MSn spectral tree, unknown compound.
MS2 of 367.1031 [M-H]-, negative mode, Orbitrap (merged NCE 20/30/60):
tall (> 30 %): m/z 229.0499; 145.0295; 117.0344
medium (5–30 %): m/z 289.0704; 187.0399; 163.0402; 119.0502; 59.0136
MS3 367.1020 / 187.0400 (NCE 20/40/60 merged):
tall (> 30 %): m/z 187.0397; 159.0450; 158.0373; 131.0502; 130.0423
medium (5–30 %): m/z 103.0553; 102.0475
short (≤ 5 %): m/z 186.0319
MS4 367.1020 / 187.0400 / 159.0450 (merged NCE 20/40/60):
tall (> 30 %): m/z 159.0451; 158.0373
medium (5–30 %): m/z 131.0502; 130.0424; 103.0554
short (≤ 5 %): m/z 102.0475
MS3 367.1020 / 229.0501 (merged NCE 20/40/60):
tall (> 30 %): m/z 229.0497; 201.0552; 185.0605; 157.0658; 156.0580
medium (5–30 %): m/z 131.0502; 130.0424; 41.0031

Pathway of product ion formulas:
C17H19O9-, minus C6H12O6 gives C11H7O3-, minus CO gives C10H7O2-
C17H19O9-, minus C4H10O5 gives C13H9O4-
Q: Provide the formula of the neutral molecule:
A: C17H20O9
Q: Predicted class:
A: Phenylpropanoids and polyketides > Cinnamic acids and derivatives > Hydroxycinnamic acids and derivatives
Q: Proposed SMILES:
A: CC(=O)OC1C(O)C(CO)OC(O)C1OC(=O)C=Cc1ccc(O)cc1
